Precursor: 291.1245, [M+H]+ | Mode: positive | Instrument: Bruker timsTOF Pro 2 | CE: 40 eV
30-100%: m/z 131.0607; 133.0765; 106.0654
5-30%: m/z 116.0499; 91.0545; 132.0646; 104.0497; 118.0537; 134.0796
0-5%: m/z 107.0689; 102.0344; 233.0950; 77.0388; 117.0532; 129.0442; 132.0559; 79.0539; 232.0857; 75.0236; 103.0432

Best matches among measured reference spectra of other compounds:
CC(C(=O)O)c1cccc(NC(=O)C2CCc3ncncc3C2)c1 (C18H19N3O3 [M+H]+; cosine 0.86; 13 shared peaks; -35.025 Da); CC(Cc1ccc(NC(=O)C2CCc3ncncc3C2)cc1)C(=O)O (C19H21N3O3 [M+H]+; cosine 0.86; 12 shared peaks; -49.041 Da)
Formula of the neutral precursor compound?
C17H14N4O
Formula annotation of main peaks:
133.0765 C8H9N2+, 131.0607 C8H7N2+, 116.0499 C8H6N+, 106.0654 C7H8N+, 91.0545 C7H7+
Which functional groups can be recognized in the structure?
aniline nitrogen; nitrile; benzene ring
Annotated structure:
c1ccc(NCc2nc(-c3ccccc3C)no2)cc1C#N
